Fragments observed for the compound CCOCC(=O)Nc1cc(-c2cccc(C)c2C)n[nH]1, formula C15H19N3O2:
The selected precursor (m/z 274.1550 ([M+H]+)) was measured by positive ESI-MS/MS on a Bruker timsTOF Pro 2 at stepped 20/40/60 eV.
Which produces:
274.156 68 = C15H20N3O2+; 246.161 10 = C14H20N3O+; 228.114 56 = C13H14N3O+; 200.119 100 = C12H14N3+; 188.118 12 = C11H14N3+; 173.107 9 = C11H13N2+; 171.092 14 = C11H11N2+; 156.077 11 = C6H10N3O2+; 144.081 16; 132.081 18; 131.074 12; 130.066 11; 105.070 14 = C8H9+
